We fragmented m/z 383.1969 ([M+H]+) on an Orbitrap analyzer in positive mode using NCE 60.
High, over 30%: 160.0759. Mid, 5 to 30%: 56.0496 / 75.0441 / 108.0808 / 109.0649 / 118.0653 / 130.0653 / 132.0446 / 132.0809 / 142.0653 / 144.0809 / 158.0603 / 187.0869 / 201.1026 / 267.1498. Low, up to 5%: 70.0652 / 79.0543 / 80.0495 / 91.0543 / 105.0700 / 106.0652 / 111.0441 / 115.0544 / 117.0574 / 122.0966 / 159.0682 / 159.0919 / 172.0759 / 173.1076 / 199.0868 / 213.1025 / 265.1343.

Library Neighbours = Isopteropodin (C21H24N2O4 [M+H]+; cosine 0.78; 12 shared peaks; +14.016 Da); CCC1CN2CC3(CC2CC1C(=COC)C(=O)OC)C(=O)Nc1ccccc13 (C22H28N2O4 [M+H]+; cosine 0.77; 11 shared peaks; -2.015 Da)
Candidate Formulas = C22H26N2O4 (+1.0 ppm), C15H32ClN4O3P (-1.1 ppm), C17H27ClN6O2 (+3.2 ppm), C12H27FN8O3S (-3.8 ppm), C16H35N2O2PS2 (+4.9 ppm); 33 CHNOPSFCl formulas within 5 ppm
Formula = C22H26N2O4
Rdbe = 11
Class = Indolizidines
Smiles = C=CC1CN2CCC3(C(=O)Nc4ccccc43)C2CC1C(=COC)C(=O)OC
